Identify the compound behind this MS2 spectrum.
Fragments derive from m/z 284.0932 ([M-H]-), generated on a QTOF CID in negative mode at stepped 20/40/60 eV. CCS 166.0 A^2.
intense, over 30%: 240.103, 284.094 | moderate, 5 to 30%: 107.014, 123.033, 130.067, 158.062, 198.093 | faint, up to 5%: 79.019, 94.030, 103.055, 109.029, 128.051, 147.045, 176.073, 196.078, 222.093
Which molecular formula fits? C16H15NO4. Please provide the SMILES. O=C(O)c1cccc2c1CN(C(=O)Cc1ccoc1)CC2.
